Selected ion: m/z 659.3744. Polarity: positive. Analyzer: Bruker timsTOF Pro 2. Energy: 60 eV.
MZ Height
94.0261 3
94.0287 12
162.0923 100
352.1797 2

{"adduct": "[2M+H]+", "formula": "C17H23N5O2", "fragments": "162.0923 C10H12NO+, 94.0287 C5H4NO+", "name": "1-(1-cyclopentyl-1H-pyrrole-2-carbonyl)-3-[(1H-1,2,3-triazol-1-yl)methyl]pyrrolidin-3-ol", "smiles": "O=C(c1cccn1C1CCCC1)N1CCC(O)(Cn2ccnn2)C1"}
